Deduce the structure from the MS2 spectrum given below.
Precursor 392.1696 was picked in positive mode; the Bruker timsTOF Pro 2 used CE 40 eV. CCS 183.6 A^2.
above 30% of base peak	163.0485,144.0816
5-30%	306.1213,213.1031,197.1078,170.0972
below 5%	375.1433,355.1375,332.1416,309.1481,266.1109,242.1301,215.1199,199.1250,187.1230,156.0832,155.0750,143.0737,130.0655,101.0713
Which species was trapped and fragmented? [M+H]+. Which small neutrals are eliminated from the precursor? H3N (ammonia) to 375.1433. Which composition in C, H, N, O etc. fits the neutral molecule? C19H20F3N5O. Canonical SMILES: c1ccc2cc3n(c2c1)CCCN(C(=O)NCc1cn(C)nc1C(F)(F)F)C3.
